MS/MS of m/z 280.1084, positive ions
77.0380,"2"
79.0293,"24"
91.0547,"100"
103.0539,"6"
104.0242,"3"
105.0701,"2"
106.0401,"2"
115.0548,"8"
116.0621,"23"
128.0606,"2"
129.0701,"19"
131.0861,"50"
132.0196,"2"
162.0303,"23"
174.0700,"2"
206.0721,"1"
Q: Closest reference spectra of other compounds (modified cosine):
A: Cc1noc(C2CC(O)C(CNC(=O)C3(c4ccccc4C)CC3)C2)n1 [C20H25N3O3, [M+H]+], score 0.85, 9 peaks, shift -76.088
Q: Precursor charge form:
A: [M+H-NH3]+
Q: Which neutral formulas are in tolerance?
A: C16H16N4O2 (+1.2 ppm), C16H24OS2 (+2.8 ppm), C9H21N4O5P (+9.2 ppm); 28 CHNOPSFCl formulas within 10 ppm
Q: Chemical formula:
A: C16H16N4O2
Q: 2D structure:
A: NC(=O)c1nccnc1C(=O)N1CCC(c2ccccc2)C1
Q: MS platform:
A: Bruker timsTOF Pro 2
Q: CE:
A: 40 eV
Q: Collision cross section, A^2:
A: 162.5
